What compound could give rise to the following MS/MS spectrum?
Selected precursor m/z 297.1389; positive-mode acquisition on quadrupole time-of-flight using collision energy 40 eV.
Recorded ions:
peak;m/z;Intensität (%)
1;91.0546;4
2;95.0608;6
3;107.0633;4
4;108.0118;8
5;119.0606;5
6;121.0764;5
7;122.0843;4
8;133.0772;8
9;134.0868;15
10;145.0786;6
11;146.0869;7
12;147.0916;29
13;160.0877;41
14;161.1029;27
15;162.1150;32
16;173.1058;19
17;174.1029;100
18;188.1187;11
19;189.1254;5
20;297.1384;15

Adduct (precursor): [M+H]+. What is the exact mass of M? 296.1307. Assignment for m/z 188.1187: C11H14N3+. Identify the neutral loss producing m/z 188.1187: C2H7NO2S. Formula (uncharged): C13H20N4O2S. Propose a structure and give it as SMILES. CN(C)S(=O)(=O)N1C2C=C(c3ccnn3C)CC1CC2.
